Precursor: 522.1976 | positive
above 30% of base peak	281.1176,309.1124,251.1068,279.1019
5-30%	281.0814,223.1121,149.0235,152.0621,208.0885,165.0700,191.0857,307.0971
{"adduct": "[M+NH4]+", "formula": "C25H28O11", "fragments": "309.1124 C19H17O4+, 281.1176 C18H17O3+, 281.0814 C17H13O4+, 279.1019 C18H15O3+, 251.1068 C17H15O2+", "class": "Phenylpropanoids and polyketides > 2-arylbenzofuran flavonoids", "np_class": "Shikimates and Phenylpropanoids; Lignans; Neolignans", "groups": "alcohol, methoxy, glycoside, benzene ring, furan", "smiles": "O(C)c1cc(C(O)CCOC2OC(CO)C(O)C(O)C2O)cc2cc(-c3ccc4c(c3)OCO4)oc12", "reported_from": "Styrax obassis", "instrument": "Orbitrap ID-X, MSn scans merged into one pseudo-MS2", "collision_energy": "stepped or merged NCE 20/40/45/60"}
